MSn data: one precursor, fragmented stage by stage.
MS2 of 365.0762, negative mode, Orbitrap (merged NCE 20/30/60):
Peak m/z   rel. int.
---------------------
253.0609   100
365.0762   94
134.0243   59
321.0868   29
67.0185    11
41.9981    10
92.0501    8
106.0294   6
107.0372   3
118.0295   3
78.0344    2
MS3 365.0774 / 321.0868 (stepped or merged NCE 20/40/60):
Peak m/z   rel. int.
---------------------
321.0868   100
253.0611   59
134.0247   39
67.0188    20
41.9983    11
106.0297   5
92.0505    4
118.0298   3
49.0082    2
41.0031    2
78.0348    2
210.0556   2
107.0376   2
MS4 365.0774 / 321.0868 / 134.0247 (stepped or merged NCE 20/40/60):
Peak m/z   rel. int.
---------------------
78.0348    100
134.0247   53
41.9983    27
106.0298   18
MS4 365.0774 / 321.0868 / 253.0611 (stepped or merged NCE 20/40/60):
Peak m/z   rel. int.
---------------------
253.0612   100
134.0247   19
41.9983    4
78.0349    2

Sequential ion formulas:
C19H13N2O6-, minus CO2 gives C18H13N2O4-, minus C11H9NO2 gives C7H4NO2-
C19H13N2O6-, minus CO2 gives C18H13N2O4-, minus C4H4O gives C14H9N2O3-
Which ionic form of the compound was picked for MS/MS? [M-H]-. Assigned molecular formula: C19H14N2O6. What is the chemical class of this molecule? Anilides. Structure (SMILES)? O=C(Nc1ccc(O)c(C(=O)O)c1)c1cccc(NC(=O)c2ccco2)c1.
